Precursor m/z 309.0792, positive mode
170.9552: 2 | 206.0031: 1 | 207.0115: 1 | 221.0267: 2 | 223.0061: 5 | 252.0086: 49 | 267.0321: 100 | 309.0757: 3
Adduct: [M+H]+
Formula: C15H16O5S
Fragments: 267.0321 C12H11O5S+; 252.0086 C11H8O5S+; 223.0061 C10H7O4S+
Neutral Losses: C3H6 (propene) to 267.0321
Smiles: COc1ccc2cc(C(=O)OC(C)C)sc(=O)c2c1OC
Instrument: Orbitrap ID-X
Collision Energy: 30% (normalized)
